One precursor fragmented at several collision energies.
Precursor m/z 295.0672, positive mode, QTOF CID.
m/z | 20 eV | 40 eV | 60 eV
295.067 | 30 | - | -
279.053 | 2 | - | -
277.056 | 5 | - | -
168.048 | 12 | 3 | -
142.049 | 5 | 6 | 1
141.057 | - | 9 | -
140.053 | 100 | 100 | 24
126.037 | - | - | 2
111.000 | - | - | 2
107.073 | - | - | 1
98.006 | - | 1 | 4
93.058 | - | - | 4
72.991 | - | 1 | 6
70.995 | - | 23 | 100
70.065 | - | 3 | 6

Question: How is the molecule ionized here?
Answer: [M+H]+
Question: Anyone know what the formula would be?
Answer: C14H15ClN2OS
Question: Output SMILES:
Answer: CC(C)c1nc(CC(=O)Nc2cccc(Cl)c2)cs1
Question: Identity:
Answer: N-(3-chlorophenyl)-2-[2-(propan-2-yl)-1,3-thiazol-4-yl]acetamide
